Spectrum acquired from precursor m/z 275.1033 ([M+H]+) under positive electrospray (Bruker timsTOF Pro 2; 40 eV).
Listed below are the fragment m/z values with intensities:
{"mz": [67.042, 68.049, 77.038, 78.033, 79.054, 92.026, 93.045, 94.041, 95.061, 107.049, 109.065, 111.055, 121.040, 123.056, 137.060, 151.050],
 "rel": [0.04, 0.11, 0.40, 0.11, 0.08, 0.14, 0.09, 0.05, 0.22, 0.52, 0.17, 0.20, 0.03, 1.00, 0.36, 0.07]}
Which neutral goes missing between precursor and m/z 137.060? C6H6N2O2
What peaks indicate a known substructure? 77.038 = phenyl
Elemental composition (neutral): C14H14N2O4
Note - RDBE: 9
Tentative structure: COc1cccc(OCC(=O)Nc2cccnc2O)c1
